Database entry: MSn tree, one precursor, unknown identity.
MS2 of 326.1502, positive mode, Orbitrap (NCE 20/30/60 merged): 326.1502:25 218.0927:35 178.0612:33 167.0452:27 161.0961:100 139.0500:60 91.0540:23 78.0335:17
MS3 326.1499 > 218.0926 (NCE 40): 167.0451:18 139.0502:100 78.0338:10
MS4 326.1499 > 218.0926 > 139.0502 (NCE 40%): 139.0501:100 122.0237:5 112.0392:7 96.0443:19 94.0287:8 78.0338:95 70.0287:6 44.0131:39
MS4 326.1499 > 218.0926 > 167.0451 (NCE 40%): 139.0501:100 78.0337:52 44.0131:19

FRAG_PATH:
C18H20N3O3+ -(C7H8O)-> C11H12N3O2+
{"adduct": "[M+H]+", "formula": "C18H19N3O3", "smiles": "COc1ccc(C2CCN(C(=O)c3ccc(C(N)=O)cn3)C2)cc1"}
